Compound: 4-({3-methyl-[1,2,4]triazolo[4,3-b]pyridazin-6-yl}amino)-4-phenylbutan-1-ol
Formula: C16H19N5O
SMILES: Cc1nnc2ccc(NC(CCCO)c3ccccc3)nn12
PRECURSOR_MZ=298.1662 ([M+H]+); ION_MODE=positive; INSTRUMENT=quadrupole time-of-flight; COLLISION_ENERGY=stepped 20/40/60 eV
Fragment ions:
Product m/z	intensity	label
298.1666	1.00	C16H20N5O+
150.0779	0.64	C6H8N5+
91.0545	0.27	C7H7+
131.0859	0.16	C10H11+
116.0624	0.06	C9H8+
129.0702	0.04	C10H9+
115.0543	0.03	C9H7+
121.0636	0.02
